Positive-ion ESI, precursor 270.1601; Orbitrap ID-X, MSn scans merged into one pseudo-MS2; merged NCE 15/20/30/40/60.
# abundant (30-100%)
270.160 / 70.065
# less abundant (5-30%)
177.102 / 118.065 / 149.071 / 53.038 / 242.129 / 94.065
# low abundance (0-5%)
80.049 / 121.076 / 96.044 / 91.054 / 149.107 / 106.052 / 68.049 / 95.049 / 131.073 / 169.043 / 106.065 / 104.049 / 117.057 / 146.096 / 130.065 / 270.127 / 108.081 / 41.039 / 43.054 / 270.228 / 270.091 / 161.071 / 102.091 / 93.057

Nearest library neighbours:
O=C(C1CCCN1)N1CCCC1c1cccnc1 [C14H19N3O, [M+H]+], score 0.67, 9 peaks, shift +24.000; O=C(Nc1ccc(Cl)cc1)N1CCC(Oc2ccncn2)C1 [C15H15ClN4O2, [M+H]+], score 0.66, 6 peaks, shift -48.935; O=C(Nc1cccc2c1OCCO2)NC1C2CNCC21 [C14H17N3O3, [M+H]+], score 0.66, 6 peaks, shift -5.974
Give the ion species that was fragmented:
[M+H]+
What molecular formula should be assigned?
C16H19N3O
Which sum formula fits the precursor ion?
C16H20N3O+
Name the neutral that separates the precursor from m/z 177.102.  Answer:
C6H7N
Structure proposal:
N#CC1(CC(=O)N2CCC(Nc3ccccc3)C2)CC1
